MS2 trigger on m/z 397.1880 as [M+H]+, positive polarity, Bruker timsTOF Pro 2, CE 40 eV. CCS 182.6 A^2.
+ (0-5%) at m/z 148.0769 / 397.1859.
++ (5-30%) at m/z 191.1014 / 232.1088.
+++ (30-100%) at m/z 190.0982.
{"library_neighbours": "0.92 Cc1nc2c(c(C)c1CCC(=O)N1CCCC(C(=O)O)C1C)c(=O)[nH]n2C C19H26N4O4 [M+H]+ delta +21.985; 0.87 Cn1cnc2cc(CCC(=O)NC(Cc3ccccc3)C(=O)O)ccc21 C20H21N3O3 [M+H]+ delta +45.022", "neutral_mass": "396.1798", "candidate_formulas": "C24H23F3N2 (-1.5 ppm), C21H24N4O4 (+2.4 ppm), C18H28N4O4S (-6.1 ppm), C10H26F2N6O8 (+6.8 ppm); 98 CHNOPSFCl formulas within 10 ppm", "formula": "C21H24N4O4", "smiles": "Cc1nc2c(c(C)c1CCC(=O)Nc1cccc(CCC(=O)O)c1)c(=O)[nH]n2C"}
